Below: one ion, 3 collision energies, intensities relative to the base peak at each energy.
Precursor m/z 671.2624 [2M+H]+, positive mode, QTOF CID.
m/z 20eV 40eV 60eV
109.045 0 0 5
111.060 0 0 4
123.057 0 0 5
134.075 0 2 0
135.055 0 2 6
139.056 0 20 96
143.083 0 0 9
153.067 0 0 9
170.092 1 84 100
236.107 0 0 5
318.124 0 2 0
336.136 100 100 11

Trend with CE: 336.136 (C16H19FN3O4+) dominant early, 170.092 (C7H12N3O2+) dominant late.
- What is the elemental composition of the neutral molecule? C16H18FN3O4
- What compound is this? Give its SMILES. COc1ccc(F)cc1CC(=O)NC1COCC1Oc1cn[nH]c1
